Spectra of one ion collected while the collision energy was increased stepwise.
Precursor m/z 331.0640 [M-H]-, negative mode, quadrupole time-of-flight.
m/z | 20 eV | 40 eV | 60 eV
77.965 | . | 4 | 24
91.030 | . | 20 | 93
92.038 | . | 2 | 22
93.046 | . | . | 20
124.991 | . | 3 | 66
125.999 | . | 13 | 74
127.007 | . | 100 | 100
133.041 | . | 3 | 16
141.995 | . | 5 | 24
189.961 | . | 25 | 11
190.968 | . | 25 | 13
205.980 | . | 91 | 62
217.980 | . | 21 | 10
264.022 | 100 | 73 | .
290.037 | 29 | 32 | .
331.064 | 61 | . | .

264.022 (C8H11ClN3O3S-) rules the low-energy spectrum, and 127.007 (C5H4ClN2-) rules the high-energy one.
- Fragment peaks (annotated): 290.037 C10H13ClN3O3S-; 264.022 C8H11ClN3O3S-; 217.980 C6H5ClN3O2S-; 205.980 C5H5ClN3O2S-; 190.968 C5H4ClN2O2S-; 189.961 C5H3ClN2O2S-; 127.007 C5H4ClN2-; 124.991 C5H2ClN2-
- Formula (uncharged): C12H17ClN4O3S
- Write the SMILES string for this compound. CC(CC#N)NS(=O)(=O)c1cnc(NCCCO)c(Cl)c1
